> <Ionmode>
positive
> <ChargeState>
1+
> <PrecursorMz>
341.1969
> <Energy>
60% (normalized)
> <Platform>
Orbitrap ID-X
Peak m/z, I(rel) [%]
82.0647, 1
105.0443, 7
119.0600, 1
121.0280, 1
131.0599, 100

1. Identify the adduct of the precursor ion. [M+H]+
2. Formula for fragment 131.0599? C8H7N2+
3. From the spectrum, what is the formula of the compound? C19H24N4O2
4. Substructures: lactam; tertiary amine; pyridine; piperidine; morpholine; pyrrolidine; imidazole
5. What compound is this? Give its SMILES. CN1CC2(CC3CCC(C2)N3Cc2cn3ccccc3n2)OCC1=O
